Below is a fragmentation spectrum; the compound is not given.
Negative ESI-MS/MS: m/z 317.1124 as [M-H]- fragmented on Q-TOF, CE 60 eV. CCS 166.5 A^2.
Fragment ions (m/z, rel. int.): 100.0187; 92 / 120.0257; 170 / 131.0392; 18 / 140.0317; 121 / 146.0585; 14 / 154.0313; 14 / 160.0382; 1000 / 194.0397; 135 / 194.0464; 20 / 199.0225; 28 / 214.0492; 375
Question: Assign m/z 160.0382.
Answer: C7H5F3N-
Question: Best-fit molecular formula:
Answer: C14H17F3N2O3
Question: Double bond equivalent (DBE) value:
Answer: 6
Question: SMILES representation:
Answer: CC(C(=O)Nc1ccccc1C(F)(F)F)N1CC(O)C(O)C1
